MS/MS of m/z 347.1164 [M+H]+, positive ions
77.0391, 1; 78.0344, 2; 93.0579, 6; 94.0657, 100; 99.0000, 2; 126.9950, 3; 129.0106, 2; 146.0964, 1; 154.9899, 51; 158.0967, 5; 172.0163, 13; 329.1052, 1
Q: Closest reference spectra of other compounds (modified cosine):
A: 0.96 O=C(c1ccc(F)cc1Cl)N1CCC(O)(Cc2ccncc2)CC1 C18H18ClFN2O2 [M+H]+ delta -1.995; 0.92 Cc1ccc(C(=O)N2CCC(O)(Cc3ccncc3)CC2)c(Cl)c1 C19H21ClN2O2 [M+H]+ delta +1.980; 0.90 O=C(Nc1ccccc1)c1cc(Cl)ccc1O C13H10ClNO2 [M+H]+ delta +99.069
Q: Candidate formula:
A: C18H19ClN2O3
Q: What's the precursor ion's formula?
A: C18H20ClN2O3+
Q: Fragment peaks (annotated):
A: 172.0163 C7H7ClNO2+, 154.9899 C7H4ClO2+, 94.0657 C6H8N+
Q: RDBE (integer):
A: 10
Q: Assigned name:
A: 1-(2-chloro-5-hydroxybenzoyl)-4-[(pyridin-4-yl)methyl]piperidin-4-ol
Q: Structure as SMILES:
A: O=C(c1cc(O)ccc1Cl)N1CCC(O)(Cc2ccncc2)CC1
Q: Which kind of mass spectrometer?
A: Bruker timsTOF Pro 2
Q: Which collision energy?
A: 40 eV
Q: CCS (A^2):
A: 189.5
